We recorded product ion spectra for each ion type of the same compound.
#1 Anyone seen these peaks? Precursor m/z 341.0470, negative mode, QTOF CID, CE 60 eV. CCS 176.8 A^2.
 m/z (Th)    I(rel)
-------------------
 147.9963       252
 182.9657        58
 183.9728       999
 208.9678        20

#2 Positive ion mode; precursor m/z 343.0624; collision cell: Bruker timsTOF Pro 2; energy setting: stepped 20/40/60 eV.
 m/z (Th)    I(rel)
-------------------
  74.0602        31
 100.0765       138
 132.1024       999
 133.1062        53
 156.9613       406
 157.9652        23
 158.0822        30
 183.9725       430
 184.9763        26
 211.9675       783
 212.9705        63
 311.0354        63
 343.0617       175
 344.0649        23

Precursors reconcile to 342.0543 from 341.0470 as [M-H]-, 342.0551 from 343.0624 as [M+H]+.
Proposed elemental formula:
C15H16Cl2N2O3
MS2 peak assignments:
from the [M+H]+ precursor, 311.0354 C14H13Cl2N2O2+; 211.9675 C9H4Cl2NO+; 183.9725 C8H4Cl2N+; 132.1024 C6H14NO2+; 100.0765 C5H10NO+
Molecular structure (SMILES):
COCC1CN(C(=O)c2[nH]c3ccc(Cl)cc3c2Cl)CCO1
